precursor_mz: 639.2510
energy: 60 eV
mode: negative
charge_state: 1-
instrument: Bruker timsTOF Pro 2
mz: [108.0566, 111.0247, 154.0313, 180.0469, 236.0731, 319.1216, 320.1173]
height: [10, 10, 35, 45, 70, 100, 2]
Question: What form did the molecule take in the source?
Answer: [2M-H]-
Question: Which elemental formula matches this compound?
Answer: C15H17FN4O3
Question: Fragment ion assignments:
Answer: 319.1216 C15H16FN4O3-; 236.0731 C12H11FNO3-; 180.0469 C9H7FNO2-; 154.0313 C7H5FNO2-; 108.0566 C5H6N3-
Question: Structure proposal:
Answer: COc1ccc(F)cc1C(=O)NCC1CCC(c2ncn[nH]2)O1
